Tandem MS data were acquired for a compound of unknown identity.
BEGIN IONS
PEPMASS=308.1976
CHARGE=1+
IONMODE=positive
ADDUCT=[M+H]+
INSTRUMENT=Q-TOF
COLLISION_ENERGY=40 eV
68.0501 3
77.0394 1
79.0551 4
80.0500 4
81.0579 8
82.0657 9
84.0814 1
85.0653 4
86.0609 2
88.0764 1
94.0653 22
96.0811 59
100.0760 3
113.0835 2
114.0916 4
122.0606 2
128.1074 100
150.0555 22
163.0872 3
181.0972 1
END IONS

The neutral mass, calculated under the [M+H]+ assumption, is 308.1976 - 1.0073 = 307.1903 Da.
14 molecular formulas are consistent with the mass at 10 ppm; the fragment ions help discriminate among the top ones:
C9H25N9OS +0.2 ppm, 84%
C16H25N3O3 +2.4 ppm, 95%
C10H26N7O2P +5.7 ppm, 86%
Note: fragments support C16H25N3O3 best. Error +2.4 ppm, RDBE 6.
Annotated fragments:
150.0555 C8H8NO2+, loss of C8H18N2O
128.1074 C7H14NO+, loss of C9H12N2O2
114.0916 C6H12NO+, loss of C10H14N2O2
96.0811 C6H10N+, loss of C10H16N2O3
94.0653 C6H8N+, loss of C10H18N2O3
82.0657 C5H8N+, loss of C11H18N2O3
81.0579 C5H7N+, loss of C11H19N2O3
With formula C16H25N3O3, the structure that explains the spectrum is COC1CC(CN(C)C(=O)c2coc(CC3CC3)n2)N(C)C1.
